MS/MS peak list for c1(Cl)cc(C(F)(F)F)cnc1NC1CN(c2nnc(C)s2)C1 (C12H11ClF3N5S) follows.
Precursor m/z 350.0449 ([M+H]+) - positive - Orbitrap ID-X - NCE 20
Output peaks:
54.0338:26 95.0602:165 154.0431:661 235.0245:290 350.0443:999
